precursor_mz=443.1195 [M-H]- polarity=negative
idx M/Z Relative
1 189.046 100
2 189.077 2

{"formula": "C21H21FN4O4S", "smiles": "CN(C)S(=O)(=O)c1ccc(C(=O)NCCOc2ccc(-c3ccc(F)cc3)nn2)cc1", "instrument": "Orbitrap ID-X", "collision_energy": "NCE 20"}
